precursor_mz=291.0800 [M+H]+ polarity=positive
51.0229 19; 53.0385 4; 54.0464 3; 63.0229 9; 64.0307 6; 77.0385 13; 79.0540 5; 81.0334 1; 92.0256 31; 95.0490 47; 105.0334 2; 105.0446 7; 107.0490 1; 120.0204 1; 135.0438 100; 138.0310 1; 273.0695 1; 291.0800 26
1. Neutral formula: C14H14N2O3S
2. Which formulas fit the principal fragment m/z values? 135.0438 C8H7O2+, 95.0490 C6H7O+, 92.0256 C6H4O+
3. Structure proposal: COc1ccccc1C(=O)Nc1nc2c(s1)COCC2
4. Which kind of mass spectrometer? Orbitrap ID-X, MSn scans merged into one pseudo-MS2
5. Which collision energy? NCE 20/30/40/60 merged
